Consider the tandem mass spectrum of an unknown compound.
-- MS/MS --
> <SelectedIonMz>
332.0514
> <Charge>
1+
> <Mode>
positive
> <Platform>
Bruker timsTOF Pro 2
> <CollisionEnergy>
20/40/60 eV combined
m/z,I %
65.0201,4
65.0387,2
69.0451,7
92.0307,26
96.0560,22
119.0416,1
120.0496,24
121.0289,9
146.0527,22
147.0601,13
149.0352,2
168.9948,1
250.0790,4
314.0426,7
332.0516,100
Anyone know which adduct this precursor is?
[M+H]+
Neutral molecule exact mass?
331.0438
Precursor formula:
C12H12F2N3O4S+
Q: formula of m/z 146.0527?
C5H6F2N3+
Elemental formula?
C12H11F2N3O4S
Assigned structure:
O=C(O)c1ccc(S(=O)(=O)Nc2cnn(CC(F)F)c2)cc1
Name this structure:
4-{[1-(2,2-difluoroethyl)-1H-pyrazol-4-yl]sulfamoyl}benzoic acid
